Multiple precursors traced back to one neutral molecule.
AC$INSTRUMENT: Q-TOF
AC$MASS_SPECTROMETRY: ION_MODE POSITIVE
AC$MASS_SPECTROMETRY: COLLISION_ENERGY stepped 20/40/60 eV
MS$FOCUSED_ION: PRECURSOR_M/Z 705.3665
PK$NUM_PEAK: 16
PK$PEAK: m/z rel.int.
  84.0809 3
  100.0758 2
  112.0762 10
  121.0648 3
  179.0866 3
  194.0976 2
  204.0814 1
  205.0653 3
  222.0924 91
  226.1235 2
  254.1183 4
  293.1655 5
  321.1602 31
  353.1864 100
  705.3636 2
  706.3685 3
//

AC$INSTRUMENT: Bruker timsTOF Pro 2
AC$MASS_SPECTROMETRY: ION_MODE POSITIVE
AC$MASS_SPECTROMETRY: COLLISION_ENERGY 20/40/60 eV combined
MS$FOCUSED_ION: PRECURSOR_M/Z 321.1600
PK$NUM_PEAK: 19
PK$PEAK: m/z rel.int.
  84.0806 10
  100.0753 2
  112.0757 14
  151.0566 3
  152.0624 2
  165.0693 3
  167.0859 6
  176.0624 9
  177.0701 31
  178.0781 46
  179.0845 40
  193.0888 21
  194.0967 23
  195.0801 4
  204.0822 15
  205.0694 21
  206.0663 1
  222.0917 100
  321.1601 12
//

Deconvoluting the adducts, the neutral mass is 352.1796 from 705.3665 as [2M+H]+, 352.1789 from 321.1600 as [M+H-CH3OH]+.
Formula: C21H24N2O3
Fragments: from the [2M+H]+ precursor, 353.1864 C21H25N2O3+; 321.1602 C20H21N2O2+; 293.1655 C19H21N2O+; 222.0924 C15H12NO+; 112.0762 C6H10NO+
Smiles: COC(C(=O)Nc1cccc(CN2CCCCC2=O)c1)c1ccccc1
